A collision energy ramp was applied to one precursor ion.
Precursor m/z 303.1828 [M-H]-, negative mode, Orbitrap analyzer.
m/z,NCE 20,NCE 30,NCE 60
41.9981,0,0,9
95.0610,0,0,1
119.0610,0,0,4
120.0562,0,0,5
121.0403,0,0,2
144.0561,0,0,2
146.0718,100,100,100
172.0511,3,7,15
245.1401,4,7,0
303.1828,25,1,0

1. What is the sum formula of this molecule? C16H24N4O2
2. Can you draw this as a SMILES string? CCCN(CC(C)(C)O)C(=O)Nc1ccn2cc(C)nc2c1
